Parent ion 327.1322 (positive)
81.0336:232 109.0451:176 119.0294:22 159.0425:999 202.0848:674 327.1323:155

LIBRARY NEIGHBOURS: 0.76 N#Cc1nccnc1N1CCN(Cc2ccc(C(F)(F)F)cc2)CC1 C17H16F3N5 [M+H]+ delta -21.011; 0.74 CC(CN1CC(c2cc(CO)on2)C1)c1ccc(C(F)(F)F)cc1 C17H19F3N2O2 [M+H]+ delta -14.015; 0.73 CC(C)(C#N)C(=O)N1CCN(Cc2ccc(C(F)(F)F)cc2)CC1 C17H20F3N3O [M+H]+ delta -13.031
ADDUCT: [M+H]+
FORMULA: C16H17F3N2O2
FRAGMENTS: 202.0848 C10H11F3N+; 159.0425 C8H6F3+; 81.0336 C5H5O+
RDBE: 8
SMILES: CN(CC(=O)NCc1ccco1)Cc1ccc(C(F)(F)F)cc1
INSTRUMENT: Bruker timsTOF Pro 2
COLLISION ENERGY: stepped 20/40/60 eV
CCS: 175.7
